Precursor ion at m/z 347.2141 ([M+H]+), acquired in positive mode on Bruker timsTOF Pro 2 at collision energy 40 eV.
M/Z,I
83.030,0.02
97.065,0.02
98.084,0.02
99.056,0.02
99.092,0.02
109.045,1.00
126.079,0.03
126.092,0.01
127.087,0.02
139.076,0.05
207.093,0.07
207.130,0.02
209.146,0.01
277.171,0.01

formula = C20H27FN2O2
groups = amide, tertiary amine, benzene ring, aryl fluoride
smiles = C=C(C)C1OCCC1C(=O)N1CCCN(Cc2ccc(F)cc2)CC1
